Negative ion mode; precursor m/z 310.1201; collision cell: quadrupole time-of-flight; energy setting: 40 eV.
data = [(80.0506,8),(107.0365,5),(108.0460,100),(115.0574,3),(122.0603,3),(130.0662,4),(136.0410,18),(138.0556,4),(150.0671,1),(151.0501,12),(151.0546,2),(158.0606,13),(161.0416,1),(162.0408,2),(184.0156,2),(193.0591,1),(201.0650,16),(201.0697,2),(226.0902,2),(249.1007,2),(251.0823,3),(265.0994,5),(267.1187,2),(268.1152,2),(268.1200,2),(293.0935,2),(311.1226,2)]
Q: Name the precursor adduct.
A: [M-H]-
Q: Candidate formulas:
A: C17H17N3O3 (+1.2 ppm), C11H23Cl2N5O (-1.9 ppm), C9H21N5O5S (+3.3 ppm), C10H22FN5OS2 (+7.7 ppm), C7H18ClF4N7 (+8.2 ppm); 37 CHNOPSFCl formulas within 10 ppm
Q: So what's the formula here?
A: C17H17N3O3
Q: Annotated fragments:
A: 201.0650 C11H9N2O2-; 136.0410 C7H6NO2-; 108.0460 C6H6NO-
Q: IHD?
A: 11
Q: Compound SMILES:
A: Cc1cc(C(=O)N2Cc3ccccc3CC2C(N)=O)cc(=O)[nH]1
